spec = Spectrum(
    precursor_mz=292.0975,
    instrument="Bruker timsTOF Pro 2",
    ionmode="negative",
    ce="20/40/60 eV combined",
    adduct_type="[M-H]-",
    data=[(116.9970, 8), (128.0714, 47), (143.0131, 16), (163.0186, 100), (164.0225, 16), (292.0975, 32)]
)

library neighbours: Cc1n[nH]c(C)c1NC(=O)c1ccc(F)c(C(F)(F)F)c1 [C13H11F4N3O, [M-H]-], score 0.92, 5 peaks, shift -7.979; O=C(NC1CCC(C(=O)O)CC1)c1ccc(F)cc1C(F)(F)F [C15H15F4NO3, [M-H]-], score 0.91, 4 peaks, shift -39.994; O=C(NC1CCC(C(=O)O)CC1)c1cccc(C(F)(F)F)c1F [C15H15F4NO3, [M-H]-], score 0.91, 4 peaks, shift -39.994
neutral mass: 293.1039
candidate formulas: C9H17FN5O3P (-1.8 ppm), C10H17ClFN5O2 (-2.4 ppm), C13H15F4NO2 (+3.0 ppm), C12H20ClNO5 (+6.1 ppm); 34 CHNOPSFCl formulas within 10 ppm
formula: C13H15F4NO2
fragments: 128.0714 C6H10NO2-
smiles: N(C(=O)c1ccc(F)cc1C(F)(F)F)C(CO)C(C)C
